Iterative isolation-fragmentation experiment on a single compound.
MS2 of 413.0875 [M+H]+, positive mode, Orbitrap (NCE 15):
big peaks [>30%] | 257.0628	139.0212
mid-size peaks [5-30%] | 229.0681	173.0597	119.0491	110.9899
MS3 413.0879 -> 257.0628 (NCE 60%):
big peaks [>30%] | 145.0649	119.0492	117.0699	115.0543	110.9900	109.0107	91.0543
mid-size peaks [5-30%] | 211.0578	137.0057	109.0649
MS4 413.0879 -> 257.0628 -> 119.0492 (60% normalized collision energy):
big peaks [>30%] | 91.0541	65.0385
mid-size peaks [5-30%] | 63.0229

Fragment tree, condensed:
C22H21O4S2+ -(C7H8O2S)-> C15H13O2S+ -(C7H6OS)-> C8H7O+
formula: C22H20O4S2
smiles: Cc1ccc(C(=O)C(CC(=O)c2ccsc2)S(=O)(=O)c2ccc(C)cc2)cc1
name: 1-(4-methylphenyl)-2-[(4-methylphenyl)sulfonyl]-4-(3-thienyl)-1,4-butanedione
